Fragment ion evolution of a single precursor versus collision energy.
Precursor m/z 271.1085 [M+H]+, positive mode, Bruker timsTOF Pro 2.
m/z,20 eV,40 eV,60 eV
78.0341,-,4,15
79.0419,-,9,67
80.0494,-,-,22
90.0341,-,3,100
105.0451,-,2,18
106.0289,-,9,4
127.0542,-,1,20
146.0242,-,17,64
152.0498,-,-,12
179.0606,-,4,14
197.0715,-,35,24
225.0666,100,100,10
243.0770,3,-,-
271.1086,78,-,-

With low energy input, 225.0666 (C13H9N2O2+) is the prominent product ion; with high energy input, 90.0341 (C6H4N+) is.
FRAGMENTS	225.0666 C13H9N2O2+, 197.0715 C12H9N2O+, 179.0606 C12H7N2+, 146.0242 C8H4NO2+, 105.0451 C6H5N2+, 90.0341 C6H4N+, 80.0494 C5H6N+, 79.0419 C5H5N+
FORMULA	C15H14N2O3
SMILES	CCOC(=O)c1ccccc1NC(=O)c1ccncc1
